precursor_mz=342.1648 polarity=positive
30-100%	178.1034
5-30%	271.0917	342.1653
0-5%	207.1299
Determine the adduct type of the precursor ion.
[M+H]+
Which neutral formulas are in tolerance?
C16H24FN3O2S (+0.6 ppm), C14H26F2NO4P (+2.3 ppm), C15H23N3O6 (-3.4 ppm), C13H26Cl2FN5 (+7.6 ppm), C10H23N5O8 (+8.4 ppm); 41 CHNOPSFCl formulas within 10 ppm
What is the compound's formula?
C16H24FN3O2S
Give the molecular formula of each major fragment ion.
271.0917 C12H16FN2O2S+; 178.1034 C11H13FN+
functional_groups:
aniline nitrogen; sulfonamide; benzene ring; piperidine; pyrrolidine; aryl fluoride
Can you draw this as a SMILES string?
CN(C1CCN(c2ccc(F)cc2)CC1)S(=O)(=O)N1CCCC1
Name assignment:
N-[1-(4-fluorophenyl)piperidin-4-yl]-N-methylpyrrolidine-1-sulfonamide
Which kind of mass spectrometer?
Bruker timsTOF Pro 2
Energy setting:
20 eV
CCS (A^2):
174.1
